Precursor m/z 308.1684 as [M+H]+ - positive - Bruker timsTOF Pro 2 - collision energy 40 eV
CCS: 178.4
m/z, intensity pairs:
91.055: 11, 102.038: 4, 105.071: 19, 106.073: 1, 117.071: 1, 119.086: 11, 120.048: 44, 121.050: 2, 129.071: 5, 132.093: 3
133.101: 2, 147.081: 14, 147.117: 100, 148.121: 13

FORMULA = C17H25NO2S
SMILES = c1(C(C)C)ccc(C(C)CC(=O)N2CCS(=O)CC2)cc1
NAME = 4-{3-[4-(propan-2-yl)phenyl]butanoyl}-1lambda4-thiomorpholin-1-one
